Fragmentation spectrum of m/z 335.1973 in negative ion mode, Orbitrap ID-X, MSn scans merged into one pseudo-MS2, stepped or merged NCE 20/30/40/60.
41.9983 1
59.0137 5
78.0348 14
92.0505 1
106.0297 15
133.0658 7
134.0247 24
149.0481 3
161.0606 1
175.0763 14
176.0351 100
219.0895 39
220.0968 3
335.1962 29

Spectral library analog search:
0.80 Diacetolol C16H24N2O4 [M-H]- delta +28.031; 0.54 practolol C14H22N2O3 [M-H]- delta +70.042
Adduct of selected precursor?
[M-H]-
Which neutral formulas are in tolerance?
C18H28N2O4 (-1.0 ppm), C13H29ClN6O2 (+1.6 ppm), C12H29N6O3P (+2.1 ppm), C11H25FN8O3 (+3.6 ppm), C11H25F5N6 (-4.5 ppm); 13 CHNOPSFCl formulas within 5 ppm
What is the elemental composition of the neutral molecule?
C18H28N2O4
What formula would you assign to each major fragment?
219.0895 C12H13NO3-; 176.0351 C9H6NO3-; 175.0763 C11H11O2-; 149.0481 C8H7NO2-; 133.0658 C9H9O-; 59.0137 C2H3O2-
Ring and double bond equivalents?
6
Compound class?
Organooxygen compounds / Carbonyl compounds
What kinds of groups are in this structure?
amide, ketone, alcohol, secondary amine, benzene ring
So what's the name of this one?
acebutolol
Q: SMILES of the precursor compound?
CCCC(=O)Nc1ccc(OCC(O)CNC(C)C)c(C(C)=O)c1
